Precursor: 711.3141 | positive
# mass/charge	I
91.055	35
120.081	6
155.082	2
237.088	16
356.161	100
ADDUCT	[2M+H]+
FORMULA	C19H21N3O4
FRAGMENTS	356.161 C19H22N3O4+; 120.081 C8H10N+; 91.055 C7H7+
DIAGNOSTIC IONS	91.055 = benzyl/tropylium
SMILES	O=C1CC(C(=O)N2CC(c3cc(CO)on3)C2)CN1Cc1ccccc1
INSTRUMENT	Bruker timsTOF Pro 2
COLLISION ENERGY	stepped 20/40/60 eV
CCS	259.3
